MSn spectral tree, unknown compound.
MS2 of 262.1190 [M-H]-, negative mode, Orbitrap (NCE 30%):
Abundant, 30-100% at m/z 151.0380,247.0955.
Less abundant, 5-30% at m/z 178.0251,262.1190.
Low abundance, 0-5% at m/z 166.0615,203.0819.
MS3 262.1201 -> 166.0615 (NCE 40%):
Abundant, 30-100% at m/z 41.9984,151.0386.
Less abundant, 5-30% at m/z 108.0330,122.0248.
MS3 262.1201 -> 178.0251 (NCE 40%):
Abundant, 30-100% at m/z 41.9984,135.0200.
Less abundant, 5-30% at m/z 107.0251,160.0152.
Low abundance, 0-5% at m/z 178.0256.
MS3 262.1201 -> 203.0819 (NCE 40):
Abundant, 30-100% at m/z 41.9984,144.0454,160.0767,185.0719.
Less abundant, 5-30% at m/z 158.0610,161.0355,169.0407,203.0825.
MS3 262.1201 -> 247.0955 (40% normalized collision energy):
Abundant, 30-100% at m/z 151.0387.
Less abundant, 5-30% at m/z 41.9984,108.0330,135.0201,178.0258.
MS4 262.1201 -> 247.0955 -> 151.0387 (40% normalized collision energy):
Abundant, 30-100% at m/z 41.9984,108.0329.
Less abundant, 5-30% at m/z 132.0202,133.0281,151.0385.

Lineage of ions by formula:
C13H16N3O3- -(C6H8O)-> C7H8N3O2-
C13H16N3O3- -(C6H12)-> C7H4N3O3-
C13H16N3O3- -(C2H5NO)-> C11H11N2O2-
C13H16N3O3- -(CH3)-> C12H13N3O3- -(C6H8O)-> C6H5N3O2-
Formula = C13H17N3O3
Smiles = c1c(NC(=O)C2CC2(C)C)cnc(OC)c1C(N)=O
